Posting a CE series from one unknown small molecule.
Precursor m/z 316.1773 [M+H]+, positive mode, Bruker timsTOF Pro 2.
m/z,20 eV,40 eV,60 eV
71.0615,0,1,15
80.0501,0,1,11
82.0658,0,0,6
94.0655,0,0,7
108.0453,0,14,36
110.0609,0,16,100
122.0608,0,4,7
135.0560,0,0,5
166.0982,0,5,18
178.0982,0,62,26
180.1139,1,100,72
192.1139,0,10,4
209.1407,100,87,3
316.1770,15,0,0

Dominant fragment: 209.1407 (C10H17N4O+) at low energy, 110.0609 (C6H8NO+) at high energy.
FRAGMENTS	209.1407 C10H17N4O+; 192.1139 C10H14N3O+; 180.1139 C9H14N3O+; 178.0982 C9H12N3O+; 166.0982 C8H12N3O+; 110.0609 C6H8NO+; 108.0453 C6H6NO+; 80.0501 C5H6N+
FORMULA	C16H21N5O2
SMILES	Cc1cc[nH]c1C(=O)N1CCC(c2cc(O)nc(N(C)C)n2)C1
NAME	2-(dimethylamino)-6-[1-(3-methyl-1H-pyrrole-2-carbonyl)pyrrolidin-3-yl]pyrimidin-4-ol
